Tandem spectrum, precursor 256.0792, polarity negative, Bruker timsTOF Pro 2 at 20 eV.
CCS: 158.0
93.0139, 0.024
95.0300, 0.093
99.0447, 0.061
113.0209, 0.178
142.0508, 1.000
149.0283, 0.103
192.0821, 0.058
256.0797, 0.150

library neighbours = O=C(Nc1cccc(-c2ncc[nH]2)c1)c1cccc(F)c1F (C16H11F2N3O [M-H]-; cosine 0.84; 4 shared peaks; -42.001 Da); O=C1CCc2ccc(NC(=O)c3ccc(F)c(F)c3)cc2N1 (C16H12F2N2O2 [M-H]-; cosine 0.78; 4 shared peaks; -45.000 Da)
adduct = [M-H]-
formula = C12H13F2NO3
fragments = 149.0283 C8H4FNO-; 142.0508 C6H8NO3-; 113.0209 C6H3F2-
smiles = CC(C)C(NC(=O)c1c(F)cccc1F)C(=O)O
